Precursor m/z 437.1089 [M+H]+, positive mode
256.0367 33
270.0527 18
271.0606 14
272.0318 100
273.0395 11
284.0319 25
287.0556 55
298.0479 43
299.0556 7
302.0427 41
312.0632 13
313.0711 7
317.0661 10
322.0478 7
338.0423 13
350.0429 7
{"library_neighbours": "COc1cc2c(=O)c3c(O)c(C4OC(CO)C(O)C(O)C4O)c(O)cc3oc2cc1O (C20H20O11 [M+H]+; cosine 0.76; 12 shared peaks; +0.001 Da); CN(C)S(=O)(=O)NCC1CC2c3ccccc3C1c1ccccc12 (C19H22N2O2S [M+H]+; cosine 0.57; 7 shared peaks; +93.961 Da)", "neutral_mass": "436.1006", "candidate_formulas": "C17H26ClF4O2PS (+0.1 ppm), C18H25FO7S2 (-2.2 ppm), C20H20O11 (+2.4 ppm), C14H28Cl2FN4O2PS (-3.5 ppm), C18H23Cl2F5O2 (+4.8 ppm); 154 CHNOPSFCl formulas within 5 ppm", "formula": "C20H20O11", "fragments": "302.0427 C15H10O7+, 298.0479 C16H10O6+, 287.0556 C15H11O6+, 272.0318 C14H8O6+, 256.0367 C14H8O5+", "class": "1-benzopyrans", "name": "Irisxanthone", "smiles": "COc1c(O)ccc2c(=O)c3c(O)c(C4OC(CO)C(O)C(O)C4O)c(O)cc3oc12", "instrument": "Orbitrap ID-X", "collision_energy": "NCE 60"}
